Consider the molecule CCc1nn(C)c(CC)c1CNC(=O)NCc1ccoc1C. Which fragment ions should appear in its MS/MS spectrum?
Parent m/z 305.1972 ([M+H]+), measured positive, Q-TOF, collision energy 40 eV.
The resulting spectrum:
95.050|3 [C6H7O+] 111.093|4 [C6H11N2+] 123.093|20 [C7H11N2+] 136.101|5 [C8H12N2+] 137.108|6 [C8H13N2+] 139.124|24 [C8H15N2+] 151.124|100 [C9H15N2+] 194.130|33 [C10H16N3O+]
